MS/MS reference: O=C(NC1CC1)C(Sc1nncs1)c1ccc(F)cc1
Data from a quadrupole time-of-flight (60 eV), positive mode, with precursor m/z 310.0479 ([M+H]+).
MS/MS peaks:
# intense, > 30 %
101.0389 109.0450 [C7H6F+] 121.0452 [C8H6F+] 127.0548 146.0533
# moderate, 5–30 %
75.0233 [C6H3+] 83.0294 95.0295 [C6H4F+] 107.0297 [C7H4F+] 108.0371 [C7H5F+] 115.0547 122.0407 [C7H5FN+] 145.0449 164.0884 [C10H11FN+]
# faint, ≤ 5 %
77.0392 135.0487 [C8H6FN+]
Ion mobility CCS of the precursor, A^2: 165.4
